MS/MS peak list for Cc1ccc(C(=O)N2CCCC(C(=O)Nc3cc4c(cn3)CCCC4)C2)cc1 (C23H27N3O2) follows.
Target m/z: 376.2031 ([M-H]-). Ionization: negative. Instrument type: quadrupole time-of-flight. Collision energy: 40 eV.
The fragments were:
133.065 3 C9H9O-
134.060 4 C8H8NO-
135.045 5
147.093 100 C9H11N2-
160.076 31 C10H10NO-
202.124 8 C13H16NO-
229.136 4 C14H17N2O-
376.203 9 C23H26N3O2-
